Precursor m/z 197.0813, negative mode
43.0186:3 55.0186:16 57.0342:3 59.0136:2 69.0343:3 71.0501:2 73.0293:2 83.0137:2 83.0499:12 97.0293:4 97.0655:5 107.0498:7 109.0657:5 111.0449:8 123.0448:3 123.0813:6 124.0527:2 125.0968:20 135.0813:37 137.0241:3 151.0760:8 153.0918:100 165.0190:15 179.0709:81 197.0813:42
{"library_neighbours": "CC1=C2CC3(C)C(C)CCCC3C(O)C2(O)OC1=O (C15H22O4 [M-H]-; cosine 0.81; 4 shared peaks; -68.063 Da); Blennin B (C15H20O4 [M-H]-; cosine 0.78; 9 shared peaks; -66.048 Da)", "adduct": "[M-H]-", "formula": "C10H14O4", "precursor_ion": "C10H13O4-", "smiles": "CC1=C(CCCCC(=O)O)COC1=O", "instrument": "Orbitrap ID-X", "collision_energy": "NCE 30"}
